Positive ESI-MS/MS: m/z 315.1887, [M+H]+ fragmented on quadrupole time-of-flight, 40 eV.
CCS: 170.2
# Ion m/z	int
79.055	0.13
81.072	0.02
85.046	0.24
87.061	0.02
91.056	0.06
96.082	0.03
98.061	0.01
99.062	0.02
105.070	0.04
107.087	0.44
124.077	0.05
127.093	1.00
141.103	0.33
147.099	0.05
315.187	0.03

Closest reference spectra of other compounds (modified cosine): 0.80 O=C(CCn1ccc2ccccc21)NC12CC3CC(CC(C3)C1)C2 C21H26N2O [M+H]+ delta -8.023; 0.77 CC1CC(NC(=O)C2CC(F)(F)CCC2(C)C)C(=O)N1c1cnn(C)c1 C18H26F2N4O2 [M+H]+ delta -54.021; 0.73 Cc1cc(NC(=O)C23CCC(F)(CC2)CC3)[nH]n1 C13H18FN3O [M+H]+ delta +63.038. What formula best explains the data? C16H24F2N2O2. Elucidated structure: CCC1(C(=O)N2CCCC3C(=O)NCC32)CCC(F)(F)CC1. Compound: (4aR,7aS)-1-(1-ethyl-4,4-difluorocyclohexanecarbonyl)-octahydro-1H-pyrrolo[3,4-b]pyridin-5-one.
